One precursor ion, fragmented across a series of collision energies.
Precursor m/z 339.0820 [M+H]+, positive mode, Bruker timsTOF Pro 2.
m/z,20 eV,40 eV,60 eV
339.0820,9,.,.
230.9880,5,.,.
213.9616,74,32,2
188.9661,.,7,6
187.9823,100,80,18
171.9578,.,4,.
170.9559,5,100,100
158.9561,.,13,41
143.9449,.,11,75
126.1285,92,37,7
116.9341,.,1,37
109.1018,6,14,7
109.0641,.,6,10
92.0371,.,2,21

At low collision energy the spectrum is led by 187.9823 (C5H7BrN3+); at high energy, 170.9559 (C5H4BrN2+) takes over.
1. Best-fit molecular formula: C14H19BrN4O
2. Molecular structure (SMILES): O=C(NCc1ncc(Br)cn1)NC1CC12CCCCC2
3. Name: 1-[(5-bromopyrimidin-2-yl)methyl]-3-{spiro[2.5]octan-1-yl}urea
